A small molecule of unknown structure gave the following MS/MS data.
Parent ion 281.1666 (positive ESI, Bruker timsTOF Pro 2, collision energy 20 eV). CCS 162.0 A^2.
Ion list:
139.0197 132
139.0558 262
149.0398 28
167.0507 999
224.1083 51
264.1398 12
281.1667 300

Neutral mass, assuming [M+H]+: 281.1666 - 1.0073 = 280.1593 Da.
Elemental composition C15H21FN2O2 (+2.2 ppm, RDBE 6), picked from 13 formulas within 10 ppm.
Fragment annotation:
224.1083 C12H15FNO2+, loss of C3H7N
167.0507 C9H8FO2+, loss of C6H14N2
139.0558 C8H8FO+, loss of C7H14N2O
139.0197 C7H4FO2+, loss of C8H18N2
We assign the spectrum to 1-(2-ethoxy-3-fluorobenzoyl)-3,5-dimethylpiperazine, formula C15H21FN2O2, SMILES CCOc1c(F)cccc1C(=O)N1CC(C)NC(C)C1.
